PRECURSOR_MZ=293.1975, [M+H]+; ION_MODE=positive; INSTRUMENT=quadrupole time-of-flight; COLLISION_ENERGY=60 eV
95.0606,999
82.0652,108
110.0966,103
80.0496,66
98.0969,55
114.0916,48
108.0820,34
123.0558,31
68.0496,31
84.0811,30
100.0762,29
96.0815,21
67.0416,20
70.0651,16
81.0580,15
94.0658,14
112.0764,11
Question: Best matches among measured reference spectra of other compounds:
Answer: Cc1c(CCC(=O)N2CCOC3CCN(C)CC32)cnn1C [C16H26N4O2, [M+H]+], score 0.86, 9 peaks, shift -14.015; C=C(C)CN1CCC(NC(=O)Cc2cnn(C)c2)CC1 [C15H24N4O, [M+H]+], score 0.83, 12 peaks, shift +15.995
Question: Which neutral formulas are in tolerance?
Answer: C15H24N4O2 (+1.0 ppm), C13H29N2O3P (-4.6 ppm), C14H28O6 (+5.6 ppm); 10 CHNOPSFCl formulas within 10 ppm
Question: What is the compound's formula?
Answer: C15H24N4O2
Question: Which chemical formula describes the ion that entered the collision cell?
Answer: C15H25N4O2+
Question: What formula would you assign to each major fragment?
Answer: 110.0966 C7H12N+, 95.0606 C5H7N2+, 82.0652 C5H8N+
Question: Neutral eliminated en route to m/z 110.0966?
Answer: C8H13N3O2
Question: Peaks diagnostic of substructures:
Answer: 100.0762 = methylene-morpholinium, 84.0811 = tetrahydropyridinium (piperidine type)
Question: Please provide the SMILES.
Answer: CCN1CCC2C(C1)OCCN2C(=O)Cc1cnn(C)c1
Question: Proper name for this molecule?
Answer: 1-{6-ethyl-octahydro-1H-pyrido[3,4-b][1,4]oxazin-1-yl}-2-(1-methyl-1H-pyrazol-4-yl)ethan-1-one
